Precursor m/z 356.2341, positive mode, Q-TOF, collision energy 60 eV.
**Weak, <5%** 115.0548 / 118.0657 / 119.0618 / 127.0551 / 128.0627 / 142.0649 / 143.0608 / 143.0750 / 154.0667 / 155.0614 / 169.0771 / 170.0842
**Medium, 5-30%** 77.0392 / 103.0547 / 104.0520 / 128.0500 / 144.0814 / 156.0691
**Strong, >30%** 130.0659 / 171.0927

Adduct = [M+H]+
Formula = C21H29N3O2
Smiles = c1(-n2cc(CNCC3CCC4(CCOCC4)C3O)c(C)n2)ccccc1
